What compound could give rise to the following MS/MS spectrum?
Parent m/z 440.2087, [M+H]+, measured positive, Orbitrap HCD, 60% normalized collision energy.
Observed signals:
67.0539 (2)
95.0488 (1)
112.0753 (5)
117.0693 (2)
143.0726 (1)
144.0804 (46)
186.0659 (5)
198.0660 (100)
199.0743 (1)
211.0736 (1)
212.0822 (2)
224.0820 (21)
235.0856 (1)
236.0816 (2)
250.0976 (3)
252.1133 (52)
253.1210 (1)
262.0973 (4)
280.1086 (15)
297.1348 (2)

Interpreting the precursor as [M+H]+ gives M = 440.2087 - 1.0073, i.e. 439.2014 Da.
63 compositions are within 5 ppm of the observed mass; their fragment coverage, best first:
C23H26FN5O3 -1.2 ppm, 100%
C26H25N5O2 +1.4 ppm, 100%
C24H30N3O3P -2.4 ppm, 100%
C25H30ClN3O2 -2.8 ppm, 99%
Result: C26H25N5O2 (+1.4 ppm, RDBE 17). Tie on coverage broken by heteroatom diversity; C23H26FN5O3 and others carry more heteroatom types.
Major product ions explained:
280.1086 C16H14N3O2+, loss of C10H12N2
252.1133 C15H14N3O+, loss of C11H12N2O
224.0820 C13H10N3O+, loss of C13H16N2O
198.0660 C11H8N3O+, loss of C15H18N2O
144.0804 C10H10N+, loss of C16H16N4O2
Which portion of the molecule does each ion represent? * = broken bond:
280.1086 *C(=O)C1CCN(c2ncnc3c2oc2ccccc23)CC1
252.1133 *C1CCN(c2ncnc3c2oc2ccccc23)CC1
144.0804 *CCc1c[nH]c2ccccc12
What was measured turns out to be O=C(NCCc1c[nH]c2ccccc12)C1CCN(c2ncnc3c2oc2ccccc23)CC1, i.e. C26H25N5O2.
